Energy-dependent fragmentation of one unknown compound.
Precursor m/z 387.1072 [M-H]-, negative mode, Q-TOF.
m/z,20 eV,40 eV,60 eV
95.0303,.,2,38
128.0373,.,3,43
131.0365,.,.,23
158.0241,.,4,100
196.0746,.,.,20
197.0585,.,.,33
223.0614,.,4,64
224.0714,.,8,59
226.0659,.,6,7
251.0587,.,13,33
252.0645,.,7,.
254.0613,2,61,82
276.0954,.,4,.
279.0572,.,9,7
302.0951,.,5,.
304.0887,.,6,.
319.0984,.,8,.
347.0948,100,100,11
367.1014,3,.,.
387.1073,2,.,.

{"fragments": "347.0948 C19H12FN4O2-, 251.0587 C13H7N4O2-, 224.0714 C14H10NO2-, 223.0614 C12H7N4O-, 128.0373 C8H4N2-, 95.0303 C6H4F-", "formula": "C19H15F3N4O2", "smiles": "Cc1[nH]nc(C(F)F)c1NC(=O)c1cccc(NC(=O)c2ccc(F)cc2)c1"}
